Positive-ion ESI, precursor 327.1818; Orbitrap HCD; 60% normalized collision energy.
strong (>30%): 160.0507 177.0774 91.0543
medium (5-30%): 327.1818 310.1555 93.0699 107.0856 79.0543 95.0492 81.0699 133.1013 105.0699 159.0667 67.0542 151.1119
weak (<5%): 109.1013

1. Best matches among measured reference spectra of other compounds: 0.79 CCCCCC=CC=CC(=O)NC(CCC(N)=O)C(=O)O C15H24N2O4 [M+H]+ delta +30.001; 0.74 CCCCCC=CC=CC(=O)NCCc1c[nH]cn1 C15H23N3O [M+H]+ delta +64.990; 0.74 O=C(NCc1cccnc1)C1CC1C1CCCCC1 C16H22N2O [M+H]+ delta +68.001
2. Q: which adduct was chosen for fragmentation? [M+H]+
3. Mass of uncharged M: 326.1743
4. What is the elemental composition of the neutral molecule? C18H22N4O2
5. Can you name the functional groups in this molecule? amide, alcohol, pyridine
6. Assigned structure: NC(=O)c1cnc2[nH]ccc2c1NC1C2CC3CC1CC(O)(C3)C2
7. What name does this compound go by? Peficitinib
